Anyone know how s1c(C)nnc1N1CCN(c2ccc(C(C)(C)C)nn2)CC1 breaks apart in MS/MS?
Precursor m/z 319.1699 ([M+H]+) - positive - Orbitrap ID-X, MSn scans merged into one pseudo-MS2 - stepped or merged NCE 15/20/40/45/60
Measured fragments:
low [<5%] at m/z 57.0697 / 99.0008 / 122.0710 / 162.1025 / 168.0588 / 174.1025 / 180.9840 / 188.1181.
mid [5-30%] at m/z 142.0431 / 148.0867 / 163.1102 / 178.1338 / 189.1258 / 204.1496.
high [>30%] at m/z 319.1699.
